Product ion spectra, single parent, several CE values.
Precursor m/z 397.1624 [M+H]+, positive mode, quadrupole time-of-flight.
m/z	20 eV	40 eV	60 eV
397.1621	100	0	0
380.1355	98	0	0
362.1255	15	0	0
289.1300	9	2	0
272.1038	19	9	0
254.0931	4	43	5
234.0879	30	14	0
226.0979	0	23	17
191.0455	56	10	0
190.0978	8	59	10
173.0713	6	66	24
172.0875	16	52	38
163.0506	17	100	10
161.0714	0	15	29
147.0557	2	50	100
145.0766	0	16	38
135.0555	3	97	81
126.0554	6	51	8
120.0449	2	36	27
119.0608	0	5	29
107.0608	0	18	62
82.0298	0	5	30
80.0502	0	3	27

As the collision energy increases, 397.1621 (C19H21N6O4+) gives way to 147.0557 (C8H7N2O+) as the dominant ion.
{"fragments": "380.1355 C19H18N5O4+; 362.1255 C19H16N5O3+; 234.0879 C11H12N3O3+; 226.0979 C13H12N3O+; 191.0455 C9H7N2O3+; 190.0978 C10H12N3O+; 173.0713 C10H9N2O+; 172.0875 C10H10N3+", "formula": "C19H20N6O4", "name": "2-(4-{3-[3-(furan-3-yl)-1,2,4-oxadiazol-5-yl]propanoyl}piperazin-1-yl)pyridine-3-carboxamide", "smiles": "NC(=O)c1cccnc1N1CCN(C(=O)CCc2nc(-c3ccoc3)no2)CC1"}
